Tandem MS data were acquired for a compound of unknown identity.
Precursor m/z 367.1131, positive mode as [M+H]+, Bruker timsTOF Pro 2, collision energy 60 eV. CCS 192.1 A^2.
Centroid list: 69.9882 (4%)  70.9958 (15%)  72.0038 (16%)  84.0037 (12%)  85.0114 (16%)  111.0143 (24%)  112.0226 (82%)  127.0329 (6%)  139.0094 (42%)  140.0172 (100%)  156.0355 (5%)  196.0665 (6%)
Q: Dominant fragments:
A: 196.0665 C9H12N2OS+, 156.0355 C6H8N2OS+, 127.0329 C5H7N2S+
Q: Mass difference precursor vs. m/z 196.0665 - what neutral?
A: C8H8FO3
Q: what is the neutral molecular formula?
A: C17H19FN2O4S
Q: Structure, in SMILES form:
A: COC(=O)C(C)(C)NC(=O)c1sc(COc2ccc(F)cc2)nc1C
